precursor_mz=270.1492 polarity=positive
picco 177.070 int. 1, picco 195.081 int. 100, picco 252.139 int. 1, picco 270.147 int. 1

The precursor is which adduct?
[M+H]+
Which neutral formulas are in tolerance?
C17H19NO2 (+1.3 ppm), C11H25Cl2N3 (-2.3 ppm), C14H20FNO3 (-3.0 ppm), C9H23N3O4S (+3.7 ppm), C12H19F4NO (+6.1 ppm); 17 CHNOPSFCl formulas within 10 ppm
Neutral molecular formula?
C17H19NO2
Canonical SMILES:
CC(O)CNC(=O)c1ccccc1Cc1ccccc1
Which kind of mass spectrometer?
Bruker timsTOF Pro 2
Which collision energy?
20 eV
Collision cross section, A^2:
159.2
